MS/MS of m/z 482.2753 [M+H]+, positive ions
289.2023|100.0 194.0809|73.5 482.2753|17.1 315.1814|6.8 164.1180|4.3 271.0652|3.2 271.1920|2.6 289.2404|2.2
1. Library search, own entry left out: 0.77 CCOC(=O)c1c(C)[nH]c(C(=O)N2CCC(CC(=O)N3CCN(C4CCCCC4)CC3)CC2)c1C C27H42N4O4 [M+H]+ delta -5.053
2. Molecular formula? C26H35N5O4
3. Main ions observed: 315.1814 C17H23N4O2+; 289.2023 C16H25N4O+; 194.0809 C10H12NO3+
4. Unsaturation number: 12
5. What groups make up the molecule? ester, amide, pyridine, piperidine, piperazine
6. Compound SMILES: CCOC(=O)c1[nH]c(C)c(C(=O)N2CCC(CC(=O)N3CCN(c4ccccn4)CC3)CC2)c1C
7. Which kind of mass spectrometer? Orbitrap ID-X
8. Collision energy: 20% (normalized)
